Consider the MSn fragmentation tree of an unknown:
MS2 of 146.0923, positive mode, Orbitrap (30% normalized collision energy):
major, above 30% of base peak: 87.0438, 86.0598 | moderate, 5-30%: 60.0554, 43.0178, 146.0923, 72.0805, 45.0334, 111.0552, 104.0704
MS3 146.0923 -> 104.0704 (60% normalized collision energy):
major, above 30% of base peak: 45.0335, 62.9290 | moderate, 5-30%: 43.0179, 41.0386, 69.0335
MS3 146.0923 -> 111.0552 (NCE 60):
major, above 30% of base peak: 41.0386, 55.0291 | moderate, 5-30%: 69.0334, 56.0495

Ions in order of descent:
C5H12N3O2+ -(CH2N2)-> C4H10NO2+
C5H12N3O2+ -(H5NO)-> C5H7N2O+
1. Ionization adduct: [M+H]+
2. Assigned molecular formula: C5H11N3O2
3. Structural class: Carboxylic acids and derivatives / Amino acids, peptides, and analogues
4. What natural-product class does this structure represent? Amino acids and Peptides; Small peptides
5. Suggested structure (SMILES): NC(N)=NCCCC(=O)O
6. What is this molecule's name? 4-Guanidinobutyric acid
7. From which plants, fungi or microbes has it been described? Arctium lappa
